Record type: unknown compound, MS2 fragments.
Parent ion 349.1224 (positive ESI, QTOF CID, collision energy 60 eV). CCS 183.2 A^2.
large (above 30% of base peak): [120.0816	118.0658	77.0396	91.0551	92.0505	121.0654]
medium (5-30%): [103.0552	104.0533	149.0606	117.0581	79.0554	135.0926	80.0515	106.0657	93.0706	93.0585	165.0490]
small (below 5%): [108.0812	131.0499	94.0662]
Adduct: [M+H]+
Formula: C17H20N2O4S
Smiles: CCc1cccnc1CNS(=O)(=O)c1cc(C(=O)O)cc(C)c1C
